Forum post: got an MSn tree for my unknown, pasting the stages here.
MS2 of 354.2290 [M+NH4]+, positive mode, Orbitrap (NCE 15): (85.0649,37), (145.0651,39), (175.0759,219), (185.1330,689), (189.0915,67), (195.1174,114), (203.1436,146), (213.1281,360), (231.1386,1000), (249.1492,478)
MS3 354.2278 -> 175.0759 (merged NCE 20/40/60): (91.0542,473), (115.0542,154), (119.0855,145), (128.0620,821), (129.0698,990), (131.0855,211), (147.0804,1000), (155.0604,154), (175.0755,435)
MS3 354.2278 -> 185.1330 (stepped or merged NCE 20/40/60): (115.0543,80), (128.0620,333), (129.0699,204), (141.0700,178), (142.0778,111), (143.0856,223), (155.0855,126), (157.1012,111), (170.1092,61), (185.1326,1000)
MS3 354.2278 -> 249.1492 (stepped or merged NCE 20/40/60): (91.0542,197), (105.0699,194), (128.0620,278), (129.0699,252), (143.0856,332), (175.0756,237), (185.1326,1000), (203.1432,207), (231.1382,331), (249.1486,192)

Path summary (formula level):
C19H32NO5+ -(C8H21NO3)-> C11H11O2+
C19H32NO5+ -(C5H15NO5)-> C14H17+
C19H32NO5+ -(C4H11NO2)-> C15H21O3+
Q: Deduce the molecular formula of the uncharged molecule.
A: C19H28O5
Q: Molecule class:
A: Prenol lipids / Terpene lactones
Q: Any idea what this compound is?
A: 6-O-Isobutyrylbritannilactone
Q: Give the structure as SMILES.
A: C=C1C(=O)OC2CC(C)=C(C(C)CCCO)C(OC(=O)C(C)C)C12
